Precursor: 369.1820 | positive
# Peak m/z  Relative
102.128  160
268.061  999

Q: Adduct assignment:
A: [M+H]+
Q: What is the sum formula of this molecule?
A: C21H24N2O4
Q: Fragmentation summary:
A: 268.061 C15H10NO4+; 102.128 C6H16N+
Q: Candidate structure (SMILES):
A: CCCN(C(=O)c1ccccc1NC(=O)c1cccc2c1OCO2)C(C)C
Q: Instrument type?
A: Bruker timsTOF Pro 2
Q: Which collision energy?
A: 20 eV
Q: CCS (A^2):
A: 187.7
